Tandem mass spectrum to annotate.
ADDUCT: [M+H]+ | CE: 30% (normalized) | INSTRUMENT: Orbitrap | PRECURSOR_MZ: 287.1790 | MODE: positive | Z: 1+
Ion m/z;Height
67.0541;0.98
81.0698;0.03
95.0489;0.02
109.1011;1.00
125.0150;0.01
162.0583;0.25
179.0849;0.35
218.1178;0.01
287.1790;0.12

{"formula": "C14H26N2O2S", "smiles": "CS(=O)(=O)N1CCCC(NC2CCC23CCCC3)C1"}
